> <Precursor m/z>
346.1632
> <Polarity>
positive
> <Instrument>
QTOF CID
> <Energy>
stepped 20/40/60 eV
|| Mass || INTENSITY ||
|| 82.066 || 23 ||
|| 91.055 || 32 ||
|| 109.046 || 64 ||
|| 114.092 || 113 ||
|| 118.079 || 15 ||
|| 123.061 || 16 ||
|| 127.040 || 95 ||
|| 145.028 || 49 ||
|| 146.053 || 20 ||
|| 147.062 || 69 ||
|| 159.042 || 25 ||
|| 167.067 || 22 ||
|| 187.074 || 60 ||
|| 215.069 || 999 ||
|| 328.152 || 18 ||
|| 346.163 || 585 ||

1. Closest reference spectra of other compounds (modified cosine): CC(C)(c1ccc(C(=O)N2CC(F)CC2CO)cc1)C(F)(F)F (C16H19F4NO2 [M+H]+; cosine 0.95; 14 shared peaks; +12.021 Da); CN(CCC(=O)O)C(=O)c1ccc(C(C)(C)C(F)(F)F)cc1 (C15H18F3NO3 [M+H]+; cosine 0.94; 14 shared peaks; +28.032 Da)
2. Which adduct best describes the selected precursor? [M+H]+
3. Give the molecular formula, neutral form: C17H22F3NO3
4. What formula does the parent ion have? C17H23F3NO3+
5. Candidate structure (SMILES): COC1CC(CO)N(C(=O)c2ccc(C(C)(C)C(F)(F)F)cc2)C1
